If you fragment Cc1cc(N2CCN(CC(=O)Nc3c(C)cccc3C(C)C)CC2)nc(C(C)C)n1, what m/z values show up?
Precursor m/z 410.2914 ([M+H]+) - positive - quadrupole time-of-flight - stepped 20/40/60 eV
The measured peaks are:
82.0656 : 3 "C5H8N+", 135.0889 : 3 "C8H11N2+", 136.0974 : 6 "C8H12N2+", 137.1060 : 4 "C8H13N2+", 152.1186 : 5 "C8H14N3+", 162.1032 : 4, 163.1122 : 5, 164.1188 : 11, 178.1346 : 53, 204.1500 : 16, 206.1646 : 4 "C12H20N3+", 233.1761 : 12, 410.2927 : 100
CCS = 214.5
